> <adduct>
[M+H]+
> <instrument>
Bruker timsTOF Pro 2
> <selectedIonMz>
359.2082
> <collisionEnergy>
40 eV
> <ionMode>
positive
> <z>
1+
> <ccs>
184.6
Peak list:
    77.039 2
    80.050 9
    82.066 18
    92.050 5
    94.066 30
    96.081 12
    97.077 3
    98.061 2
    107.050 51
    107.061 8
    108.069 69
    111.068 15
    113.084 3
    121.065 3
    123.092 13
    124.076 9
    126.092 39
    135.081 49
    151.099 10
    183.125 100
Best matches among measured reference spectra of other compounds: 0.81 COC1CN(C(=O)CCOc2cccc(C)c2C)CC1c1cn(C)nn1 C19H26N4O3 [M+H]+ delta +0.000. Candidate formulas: C19H26N4O3 (+1.2 ppm), C13H27N8O2P (+4.1 ppm), C16H30N4O3S (-8.2 ppm); 44 CHNOPSFCl formulas within 10 ppm. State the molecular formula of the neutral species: C19H26N4O3. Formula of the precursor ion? C19H27N4O3+. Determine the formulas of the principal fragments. 183.125 C8H15N4O+, 108.069 C6H8N2+, 107.050 C7H7O+. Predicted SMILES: CCOc1ccc(CCC(=O)N2CC(OC)C(c3cn(C)nn3)C2)cc1.
